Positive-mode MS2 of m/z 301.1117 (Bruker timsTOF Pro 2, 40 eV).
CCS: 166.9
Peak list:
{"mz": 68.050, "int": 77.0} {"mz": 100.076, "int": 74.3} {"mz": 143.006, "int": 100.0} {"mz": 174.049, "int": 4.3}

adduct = [M+H]+
neutral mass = 300.1041
formula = C14H18ClFN2O2
precursor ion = C14H19ClFN2O2+
fragments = 174.049 C8H10ClFN+; 143.006 C7H5ClF+; 100.076 C5H10NO+; 68.050 C4H6N+
name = (2R,4R)-N-[(2-chloro-4-fluorophenyl)methyl]-4-methoxy-N-methylpyrrolidine-2-carboxamide
smiles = COC1CNC(C(=O)N(C)Cc2ccc(F)cc2Cl)C1
